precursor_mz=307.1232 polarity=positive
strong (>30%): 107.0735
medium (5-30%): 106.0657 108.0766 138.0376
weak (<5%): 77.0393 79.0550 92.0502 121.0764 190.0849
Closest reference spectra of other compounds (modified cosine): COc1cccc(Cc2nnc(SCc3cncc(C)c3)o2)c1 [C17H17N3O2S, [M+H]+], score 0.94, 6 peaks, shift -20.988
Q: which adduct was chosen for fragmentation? [M+H]+
Provide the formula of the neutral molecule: C14H18N4O2S
Any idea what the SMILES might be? Cc1cccnc1CSc1n[nH]c(=O)n1CC1CCCO1
Instrument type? Bruker timsTOF Pro 2
Collision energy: 40 eV
CCS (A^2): 164.7
